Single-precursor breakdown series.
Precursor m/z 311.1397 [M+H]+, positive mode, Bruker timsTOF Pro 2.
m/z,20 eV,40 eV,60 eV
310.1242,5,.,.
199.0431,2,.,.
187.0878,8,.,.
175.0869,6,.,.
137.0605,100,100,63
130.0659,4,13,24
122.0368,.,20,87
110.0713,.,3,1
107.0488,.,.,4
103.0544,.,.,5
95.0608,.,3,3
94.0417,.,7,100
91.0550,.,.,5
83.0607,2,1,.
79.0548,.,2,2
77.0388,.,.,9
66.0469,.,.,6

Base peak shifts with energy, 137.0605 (C8H9O2+) first, then 94.0417 (C6H6O+) at the top of the ramp.
fragments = 137.0605 C8H9O2+, 130.0659 C9H8N+, 122.0368 C7H6O2+, 94.0417 C6H6O+
formula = C18H18N2O3
smiles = COc1cc(CNC(=O)Cn2ccc3ccccc32)ccc1O
